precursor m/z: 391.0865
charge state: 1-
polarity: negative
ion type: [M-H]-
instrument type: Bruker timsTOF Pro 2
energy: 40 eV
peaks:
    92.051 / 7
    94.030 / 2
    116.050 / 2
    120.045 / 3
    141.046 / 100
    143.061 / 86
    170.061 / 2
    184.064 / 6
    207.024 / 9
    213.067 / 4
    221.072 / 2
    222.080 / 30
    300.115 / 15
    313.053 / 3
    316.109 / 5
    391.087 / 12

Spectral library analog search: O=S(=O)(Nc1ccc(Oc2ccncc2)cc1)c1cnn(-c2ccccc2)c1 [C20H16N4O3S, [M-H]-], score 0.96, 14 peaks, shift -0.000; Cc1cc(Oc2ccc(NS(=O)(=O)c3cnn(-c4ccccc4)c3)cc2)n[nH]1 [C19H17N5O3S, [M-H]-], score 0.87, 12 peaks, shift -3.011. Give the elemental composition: C20H16N4O3S. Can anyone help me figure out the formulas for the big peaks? 207.024 C9H7N2O2S-; 184.064 C11H8N2O-; 143.061 C9H7N2-; 141.046 C9H5N2-; 92.051 C6H6N-. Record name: 1-phenyl-N-[4-(pyridin-2-yloxy)phenyl]-1H-pyrazole-4-sulfonamide. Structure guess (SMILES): c1(Oc2ccc(NS(=O)(=O)c3cnn(-c4ccccc4)c3)cc2)ccccn1.
